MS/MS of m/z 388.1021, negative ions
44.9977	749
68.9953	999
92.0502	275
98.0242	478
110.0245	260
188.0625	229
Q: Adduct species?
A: [M+Cl]-
Q: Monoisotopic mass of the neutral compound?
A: 353.1322
Q: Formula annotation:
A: C15H20FN5O2S
Q: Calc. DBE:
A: 8
Q: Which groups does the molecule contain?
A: sulfonamide, benzene ring, piperazine, pyrimidine, aryl fluoride
Q: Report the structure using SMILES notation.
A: CC(C)NS(=O)(=O)N1CCN(c2ncnc3c(F)cccc23)CC1
Q: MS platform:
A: Orbitrap ID-X
Q: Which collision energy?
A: 60% (normalized)
